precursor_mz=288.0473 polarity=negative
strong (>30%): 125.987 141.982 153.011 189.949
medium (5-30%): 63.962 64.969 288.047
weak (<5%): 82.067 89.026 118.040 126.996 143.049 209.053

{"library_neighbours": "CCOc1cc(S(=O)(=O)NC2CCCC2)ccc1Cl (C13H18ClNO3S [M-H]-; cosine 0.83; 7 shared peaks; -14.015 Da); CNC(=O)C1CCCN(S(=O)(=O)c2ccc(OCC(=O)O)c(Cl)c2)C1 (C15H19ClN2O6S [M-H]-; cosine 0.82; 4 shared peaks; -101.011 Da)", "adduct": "[M-H]-", "formula": "C12H16ClNO3S", "smiles": "COc1cc(S(=O)(=O)NC2CCCC2)ccc1Cl", "instrument": "Bruker timsTOF Pro 2", "collision_energy": "40 eV", "ccs": "165.8"}
